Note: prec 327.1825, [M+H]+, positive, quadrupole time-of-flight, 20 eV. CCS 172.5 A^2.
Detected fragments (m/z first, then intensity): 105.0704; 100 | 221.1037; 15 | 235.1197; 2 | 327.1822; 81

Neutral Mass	326.1743
Precursor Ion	C18H23N4O2+
Fragments	221.1037 C10H13N4O2+, 105.0704 C8H9+
Formula	C18H22N4O2
Rdbe	10
Groups	amide; secondary amine; benzene ring; pyrrolidine
Smiles	Cc1ccccc1CNC(=O)Cc1noc(C23CCC2CNC3)n1
